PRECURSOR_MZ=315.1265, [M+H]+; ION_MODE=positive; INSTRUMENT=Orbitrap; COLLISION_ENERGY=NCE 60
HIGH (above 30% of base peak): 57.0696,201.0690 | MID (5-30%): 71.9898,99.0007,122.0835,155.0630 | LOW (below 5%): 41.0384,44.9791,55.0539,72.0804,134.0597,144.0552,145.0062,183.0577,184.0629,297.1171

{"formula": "C16H18N4OS", "smiles": "CC(C)CNc1nc(C(=O)Nc2cccc3[nH]ccc23)cs1"}
